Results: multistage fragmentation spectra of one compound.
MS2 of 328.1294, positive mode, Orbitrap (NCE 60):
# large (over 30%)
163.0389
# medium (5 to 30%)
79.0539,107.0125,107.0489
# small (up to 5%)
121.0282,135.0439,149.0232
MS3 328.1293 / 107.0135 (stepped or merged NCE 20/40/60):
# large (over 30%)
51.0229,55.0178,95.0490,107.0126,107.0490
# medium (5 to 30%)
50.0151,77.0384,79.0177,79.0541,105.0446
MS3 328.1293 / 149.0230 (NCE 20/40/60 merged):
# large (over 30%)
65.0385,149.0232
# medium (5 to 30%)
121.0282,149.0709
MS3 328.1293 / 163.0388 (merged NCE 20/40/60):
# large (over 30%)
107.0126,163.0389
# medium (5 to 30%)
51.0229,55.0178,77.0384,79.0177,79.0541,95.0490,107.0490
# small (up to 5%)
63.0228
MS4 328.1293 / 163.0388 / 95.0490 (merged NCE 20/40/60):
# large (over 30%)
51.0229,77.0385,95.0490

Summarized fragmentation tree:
C17H18N3O4+, minus C11H15N3O2 gives C6H3O2+
C17H18N3O4+, minus C9H13N3O gives C8H5O3+
C17H18N3O4+, minus C8H11N3O gives C9H7O3+, minus C3O2 gives C6H7O+
Adduct	[M+H]+
Formula	C17H17N3O4
Smiles	O=C(c1cccc2c1OCCO2)N1CCC(Oc2cnccn2)C1
